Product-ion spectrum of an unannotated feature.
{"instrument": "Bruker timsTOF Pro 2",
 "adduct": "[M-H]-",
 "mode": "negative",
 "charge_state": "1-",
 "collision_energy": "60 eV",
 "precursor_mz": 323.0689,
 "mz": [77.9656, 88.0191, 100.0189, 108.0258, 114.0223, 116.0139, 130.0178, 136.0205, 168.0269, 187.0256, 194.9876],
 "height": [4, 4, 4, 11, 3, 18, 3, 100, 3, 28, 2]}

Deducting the [M-H]- adduct from the precursor gives 323.0689 + 1.0073 = 324.0762 Da.
Of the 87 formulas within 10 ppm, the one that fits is C12H15F3N2O3S (+1.9 ppm, RDBE 5).
The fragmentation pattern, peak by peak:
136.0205 C7H3FNO-, loss of C5H11F2NO2S
116.0139 C7H2NO-, loss of C5H12F3NO2S
108.0258 C6H3FN-, loss of C6H11F2NO3S
88.0191 C6H2N-, loss of C6H12F3NO3S
77.9656 NO2S-, loss of C12H14F3NO
The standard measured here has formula C12H15F3N2O3S and structure CC(C)(C)NS(=O)(=O)c1cc(NC(=O)C(F)F)ccc1F.
